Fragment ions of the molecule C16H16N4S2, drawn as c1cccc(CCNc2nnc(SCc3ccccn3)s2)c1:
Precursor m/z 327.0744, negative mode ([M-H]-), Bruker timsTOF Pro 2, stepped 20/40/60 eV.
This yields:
> 30 %: 235.0244
5–30 %: 89.9473 130.9617 143.9700 327.0739
